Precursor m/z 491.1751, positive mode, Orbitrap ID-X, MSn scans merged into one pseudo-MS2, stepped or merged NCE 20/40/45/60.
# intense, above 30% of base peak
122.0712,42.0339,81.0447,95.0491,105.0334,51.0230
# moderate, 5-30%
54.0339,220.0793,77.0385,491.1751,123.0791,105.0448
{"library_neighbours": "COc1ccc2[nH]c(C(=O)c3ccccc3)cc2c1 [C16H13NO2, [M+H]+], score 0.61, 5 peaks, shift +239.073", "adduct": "[M+H]+", "neutral_mass": "490.1675", "formula": "C26H26N4O4S", "rdbe": "16", "class": "Benzenoids > Benzene and substituted derivatives > Benzoic acids and derivatives", "name": "Bentiamine", "smiles": "O=C(SC(CCOC(=O)c1ccccc1)=C(C)N(C=O)Cc1cnc(C)nc1N)c1ccccc1"}
